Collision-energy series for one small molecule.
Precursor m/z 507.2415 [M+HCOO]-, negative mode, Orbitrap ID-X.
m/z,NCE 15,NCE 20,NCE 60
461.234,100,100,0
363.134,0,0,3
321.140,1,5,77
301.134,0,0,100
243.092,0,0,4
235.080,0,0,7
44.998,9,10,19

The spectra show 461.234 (C27H30FN4O2-) as the strongest signal at low energy, with 301.134 (C20H17N2O-) taking its place at high energy.
Question: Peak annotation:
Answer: 461.234 C27H30FN4O2-, 301.134 C20H17N2O-
Question: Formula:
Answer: C27H31FN4O2
Question: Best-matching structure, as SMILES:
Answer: O=C(NCCN1CCCC1)c1cc(-c2ccc(CN3CCOCC3)cc2)nc2ccc(F)cc12
